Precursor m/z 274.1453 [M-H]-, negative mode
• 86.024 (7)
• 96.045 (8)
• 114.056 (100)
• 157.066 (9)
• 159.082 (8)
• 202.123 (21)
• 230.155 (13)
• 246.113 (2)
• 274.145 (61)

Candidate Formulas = C16H21NO3 (+1.6 ppm), C13H22FNO4 (-2.6 ppm), C11H22ClN5O (+4.7 ppm), C11H21F4NO2 (+6.3 ppm), C9H18FN7O2 (+7.2 ppm); 9 CHNOPSFCl formulas within 10 ppm
Formula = C16H21NO3
Fragments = 230.155 C15H20NO-; 202.123 C13H16NO-; 157.066 C11H9O-; 114.056 C5H8NO2-; 96.045 C5H6NO-
Smiles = Cc1ccc(CCC(=O)NC2(C(=O)O)CCC2)c(C)c1
Instrument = Bruker timsTOF Pro 2
Collision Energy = stepped 20/40/60 eV
Ccs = 177.2
